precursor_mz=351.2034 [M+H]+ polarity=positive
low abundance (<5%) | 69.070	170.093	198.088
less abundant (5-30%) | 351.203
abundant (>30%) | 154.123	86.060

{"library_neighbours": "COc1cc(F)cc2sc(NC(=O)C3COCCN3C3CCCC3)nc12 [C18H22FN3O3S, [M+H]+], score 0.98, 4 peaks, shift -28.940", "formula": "C17H26N4O4", "precursor_ion": "C17H27N4O4+", "smiles": "Cc1noc(COC2CN(C(=O)C3COCCN3C3CCCC3)C2)n1", "instrument": "Bruker timsTOF Pro 2", "collision_energy": "20/40/60 eV combined", "ccs": "182.8"}
